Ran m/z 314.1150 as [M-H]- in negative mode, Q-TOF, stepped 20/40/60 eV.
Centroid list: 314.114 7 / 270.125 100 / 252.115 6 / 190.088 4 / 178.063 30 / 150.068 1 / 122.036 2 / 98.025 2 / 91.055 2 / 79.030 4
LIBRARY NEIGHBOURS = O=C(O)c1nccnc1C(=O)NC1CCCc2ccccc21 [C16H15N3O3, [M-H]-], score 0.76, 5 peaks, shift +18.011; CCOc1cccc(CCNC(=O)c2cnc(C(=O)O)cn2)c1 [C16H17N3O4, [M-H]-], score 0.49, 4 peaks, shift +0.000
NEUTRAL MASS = 315.1219
CANDIDATE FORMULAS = C9H17N9O2S (-1.0 ppm), C16H17N3O4 (+1.2 ppm), C14H22NO5P (-4.1 ppm), C10H18N7O3P (+4.5 ppm), C8H22ClN7O2S (-6.8 ppm); 43 CHNOPSFCl formulas within 10 ppm
FORMULA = C16H17N3O4
FRAGMENTS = 270.125 C15H16N3O2-, 252.115 C15H14N3O-, 190.088 C11H12NO2-, 178.063 C8H8N3O2-, 79.030 C4H3N2-
NEUTRAL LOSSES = CO2 (carbon dioxide) to 270.125
GROUPS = carboxylic acid, amide, alcohol, benzene ring
SMILES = OC(=O)c1cnc(C(=O)NC(C)C(O)Cc2ccccc2)cn1
